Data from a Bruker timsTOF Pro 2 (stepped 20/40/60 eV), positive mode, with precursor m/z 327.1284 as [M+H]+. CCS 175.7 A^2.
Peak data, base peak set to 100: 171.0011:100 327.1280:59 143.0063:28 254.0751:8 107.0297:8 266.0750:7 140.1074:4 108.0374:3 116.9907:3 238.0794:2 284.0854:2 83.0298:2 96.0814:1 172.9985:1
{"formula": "C16H20ClFN2O2", "smiles": "Cc1ccc(C(=O)N2CCC3(CC2)CNCCO3)c(F)c1Cl", "name": "9-(3-chloro-2-fluoro-4-methylbenzoyl)-1-oxa-4,9-diazaspiro[5.5]undecane"}
